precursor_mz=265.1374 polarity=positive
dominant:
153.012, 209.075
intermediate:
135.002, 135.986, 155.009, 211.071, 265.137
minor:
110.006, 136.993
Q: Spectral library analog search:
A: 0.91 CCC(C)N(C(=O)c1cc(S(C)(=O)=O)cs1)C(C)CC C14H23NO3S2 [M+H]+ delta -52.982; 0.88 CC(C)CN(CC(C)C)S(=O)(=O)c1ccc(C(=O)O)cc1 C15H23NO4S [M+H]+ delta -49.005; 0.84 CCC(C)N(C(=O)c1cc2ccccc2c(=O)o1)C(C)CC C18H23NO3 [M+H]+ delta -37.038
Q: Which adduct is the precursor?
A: [M+H]+
Q: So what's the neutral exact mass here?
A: 264.1296
Q: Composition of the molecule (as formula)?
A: C14H20N2OS
Q: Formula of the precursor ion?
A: C14H21N2OS+
Q: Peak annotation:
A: 209.075 C10H13N2OS+; 153.012 C6H5N2OS+; 135.986 C6H2NOS+
Q: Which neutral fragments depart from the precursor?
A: C4H8 (butene) to 209.075
Q: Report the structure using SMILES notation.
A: CCCCN(C(=O)c1cc(C#N)cs1)C(C)CC
Q: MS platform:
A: Bruker timsTOF Pro 2
Q: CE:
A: 20 eV
Q: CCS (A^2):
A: 164.4
